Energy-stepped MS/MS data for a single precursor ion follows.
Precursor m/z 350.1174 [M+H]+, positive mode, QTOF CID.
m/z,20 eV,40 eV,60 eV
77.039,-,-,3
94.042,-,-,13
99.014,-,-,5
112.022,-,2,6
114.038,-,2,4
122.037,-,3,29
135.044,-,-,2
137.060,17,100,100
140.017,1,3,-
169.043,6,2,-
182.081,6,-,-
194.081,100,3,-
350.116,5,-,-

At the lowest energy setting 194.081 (C10H12NO3+) is the base peak; at the highest, 137.060 (C8H9O2+) is.
Annotate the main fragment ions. 194.081 C10H12NO3+, 137.060 C8H9O2+. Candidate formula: C16H19N3O4S. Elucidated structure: CCc1ncc(C(=O)NCc2ccc(OCC(N)=O)c(OC)c2)s1.
